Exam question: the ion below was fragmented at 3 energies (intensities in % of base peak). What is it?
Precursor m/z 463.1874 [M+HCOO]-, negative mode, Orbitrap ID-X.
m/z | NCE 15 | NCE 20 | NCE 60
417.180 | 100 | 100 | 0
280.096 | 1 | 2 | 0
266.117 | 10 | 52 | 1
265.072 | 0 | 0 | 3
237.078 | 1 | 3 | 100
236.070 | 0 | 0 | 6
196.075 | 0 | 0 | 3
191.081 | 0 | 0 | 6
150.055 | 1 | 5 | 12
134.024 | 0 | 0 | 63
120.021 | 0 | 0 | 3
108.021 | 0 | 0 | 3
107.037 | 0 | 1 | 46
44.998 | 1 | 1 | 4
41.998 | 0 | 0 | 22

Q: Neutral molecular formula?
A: C25H26N2O4
Q: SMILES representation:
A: CCOc1ccc(NC(=O)C(Cc2ccccc2)NC(=O)c2ccc(OC)cc2)cc1
